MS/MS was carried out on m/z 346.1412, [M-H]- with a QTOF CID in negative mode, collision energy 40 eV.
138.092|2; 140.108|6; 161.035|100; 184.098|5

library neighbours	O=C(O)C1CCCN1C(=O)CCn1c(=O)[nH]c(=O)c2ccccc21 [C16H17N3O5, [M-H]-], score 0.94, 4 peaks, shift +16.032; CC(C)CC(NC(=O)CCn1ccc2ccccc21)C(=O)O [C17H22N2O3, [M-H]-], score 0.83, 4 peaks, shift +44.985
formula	C17H21N3O5
smiles	CCCCC(NC(=O)CCn1c(=O)[nH]c(=O)c2ccccc21)C(=O)O
